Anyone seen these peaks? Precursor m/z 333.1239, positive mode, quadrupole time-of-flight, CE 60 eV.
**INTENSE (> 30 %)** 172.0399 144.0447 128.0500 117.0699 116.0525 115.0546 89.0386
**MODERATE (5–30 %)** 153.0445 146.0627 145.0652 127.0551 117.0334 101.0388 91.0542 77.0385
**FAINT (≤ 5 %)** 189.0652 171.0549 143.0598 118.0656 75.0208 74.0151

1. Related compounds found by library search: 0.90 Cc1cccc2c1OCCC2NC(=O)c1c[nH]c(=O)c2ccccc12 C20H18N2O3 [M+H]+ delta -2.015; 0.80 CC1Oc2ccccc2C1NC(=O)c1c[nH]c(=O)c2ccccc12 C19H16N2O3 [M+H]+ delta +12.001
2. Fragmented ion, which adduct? [M+H]+
3. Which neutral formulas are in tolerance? C20H16N2O3 (+1.6 ppm), C10H17FN8O2S (-3.9 ppm), C15H17ClN6O (+4.2 ppm), C14H17N6O2P (+4.7 ppm), C11H19F3N2O6 (-8.7 ppm); 73 CHNOPSFCl formulas within 10 ppm
4. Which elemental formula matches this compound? C20H16N2O3
5. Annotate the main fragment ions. 144.0447 C9H6NO+, 128.0500 C9H6N+, 117.0699 C9H9+, 115.0546 C9H7+, 89.0386 C7H5+
6. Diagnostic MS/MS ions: 77.0385 = phenyl
7. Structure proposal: CC(NC(=O)c1c[nH]c(=O)c2ccccc12)c1cc2ccccc2o1
